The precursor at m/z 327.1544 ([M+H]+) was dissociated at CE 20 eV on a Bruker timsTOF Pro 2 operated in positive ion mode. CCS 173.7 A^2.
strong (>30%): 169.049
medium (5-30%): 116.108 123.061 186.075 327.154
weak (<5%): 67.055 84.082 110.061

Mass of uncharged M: 326.1464
What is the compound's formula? C16H23FN2O2S
Candidate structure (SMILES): COC1CCC(NC(=O)NCc2ccc(F)cc2CSC)C1
